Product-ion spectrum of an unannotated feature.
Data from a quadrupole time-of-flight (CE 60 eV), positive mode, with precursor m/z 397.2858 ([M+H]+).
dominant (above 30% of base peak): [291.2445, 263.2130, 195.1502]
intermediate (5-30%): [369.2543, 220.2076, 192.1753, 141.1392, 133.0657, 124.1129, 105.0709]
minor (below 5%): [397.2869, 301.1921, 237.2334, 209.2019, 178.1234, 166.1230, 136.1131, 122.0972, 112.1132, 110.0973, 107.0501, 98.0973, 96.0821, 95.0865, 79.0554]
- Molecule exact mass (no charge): 396.2777
- Can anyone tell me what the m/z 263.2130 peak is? C16H27N2O+
- The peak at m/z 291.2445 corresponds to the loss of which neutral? C7H6O
- Best-fit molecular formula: C25H36N2O2
- Identified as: 8-(3-cyclobutylpropyl)-2-(3,4-dihydro-2H-1-benzopyran-2-carbonyl)-2,8-diazaspiro[4.5]decane
- Putative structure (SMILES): O=C(C1CCc2ccccc2O1)N1CCC2(CCN(CCCC3CCC3)CC2)C1
